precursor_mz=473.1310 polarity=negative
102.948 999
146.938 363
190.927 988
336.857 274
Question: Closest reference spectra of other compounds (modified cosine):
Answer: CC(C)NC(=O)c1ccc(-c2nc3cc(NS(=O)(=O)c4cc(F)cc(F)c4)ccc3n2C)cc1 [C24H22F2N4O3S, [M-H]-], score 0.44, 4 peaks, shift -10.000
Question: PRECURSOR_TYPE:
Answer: [M+Cl]-
Question: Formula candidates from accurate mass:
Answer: C13H31N2O12P (+0.3 ppm), C24H26N2O4S (+0.6 ppm), C10H23F4N10O3P (-2.8 ppm), C18H28F2N2O6S (-4.6 ppm); 113 CHNOPSFCl formulas within 5 ppm
Question: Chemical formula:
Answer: C24H26N2O4S
Question: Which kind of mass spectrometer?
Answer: Orbitrap ID-X
Question: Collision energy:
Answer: stepped or merged NCE 15/20/60
